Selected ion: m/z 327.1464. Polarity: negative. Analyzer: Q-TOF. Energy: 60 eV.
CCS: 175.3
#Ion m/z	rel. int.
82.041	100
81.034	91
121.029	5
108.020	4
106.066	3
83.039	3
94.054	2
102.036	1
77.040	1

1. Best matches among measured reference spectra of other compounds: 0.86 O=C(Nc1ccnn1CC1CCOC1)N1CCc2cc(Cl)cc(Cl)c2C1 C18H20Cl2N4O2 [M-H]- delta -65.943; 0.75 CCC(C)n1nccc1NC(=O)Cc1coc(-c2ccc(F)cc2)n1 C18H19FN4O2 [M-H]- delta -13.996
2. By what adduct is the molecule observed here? [M-H]-
3. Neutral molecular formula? C17H20N4O3
4. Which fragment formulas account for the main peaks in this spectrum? 121.029 C7H5O2-; 108.020 C4H2N3O-; 82.041 C3H4N3-
5. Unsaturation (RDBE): 10
6. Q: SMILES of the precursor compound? C(=O)(O)c1ccc(CNC(=O)Nc2cnn(C(C)C3CC3)c2)cc1
